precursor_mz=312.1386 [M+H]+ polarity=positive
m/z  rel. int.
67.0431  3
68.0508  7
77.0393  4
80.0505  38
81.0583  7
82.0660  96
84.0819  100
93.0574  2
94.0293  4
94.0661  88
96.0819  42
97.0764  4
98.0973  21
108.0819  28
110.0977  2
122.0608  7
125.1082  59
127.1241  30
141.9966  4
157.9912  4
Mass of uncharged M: 311.1304
Which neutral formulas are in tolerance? C12H15F2N7O (+2.3 ppm), C14H21N3O3S (+3.1 ppm), C15H14FN7 (+6.0 ppm), C15H22NO4P (+8.6 ppm); 33 CHNOPSFCl formulas within 10 ppm
Formula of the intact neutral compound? C14H21N3O3S
What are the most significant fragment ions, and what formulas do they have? 125.1082 C7H13N2+; 96.0819 C6H10N+; 94.0661 C6H8N+; 84.0819 C5H10N+; 82.0660 C5H8N+
Structure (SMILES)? CCOc1ccncc1S(=O)(=O)N1CC2CN(C)CC2C1
Instrument: Bruker timsTOF Pro 2
Which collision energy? 60 eV
Collision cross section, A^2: 172.5
